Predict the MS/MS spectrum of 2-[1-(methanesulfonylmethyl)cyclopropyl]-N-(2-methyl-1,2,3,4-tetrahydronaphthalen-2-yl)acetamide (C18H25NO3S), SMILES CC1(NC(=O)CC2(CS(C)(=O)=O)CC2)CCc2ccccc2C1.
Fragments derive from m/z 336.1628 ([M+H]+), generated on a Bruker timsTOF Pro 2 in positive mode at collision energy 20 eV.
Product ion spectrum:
s, above 30% of base peak at m/z 145.1024 [C11H13+] 175.0434 [C7H11O3S+] 192.0698 [C7H14NO3S+].
m, 5-30% at m/z 147.0486 [C6H11O2S+] 177.0395 194.0655 336.1637 [C18H26NO3S+].
w, below 5% at m/z 112.0762 [C6H10NO+] 149.0428.
Ion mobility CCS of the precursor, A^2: 174.6
